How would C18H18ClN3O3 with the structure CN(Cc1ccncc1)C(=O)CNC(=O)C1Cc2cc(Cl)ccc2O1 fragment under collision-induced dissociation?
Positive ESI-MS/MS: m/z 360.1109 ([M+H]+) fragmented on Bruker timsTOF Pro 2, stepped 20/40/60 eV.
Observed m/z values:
strong (>30%): 123.0922 [C7H11N2+] 360.1114 [C18H19ClN3O3+] 107.0608 [C6H7N2+] 125.0158 [C7H6Cl+]
medium (5-30%): 80.0497 [C5H6N+] 122.0843 [C7H10N2+] 153.0109 [C8H6ClO+] 92.0498 [C6H6N+] 121.0767 [C7H9N2+] 180.1139 [C9H14N3O+] 210.0328
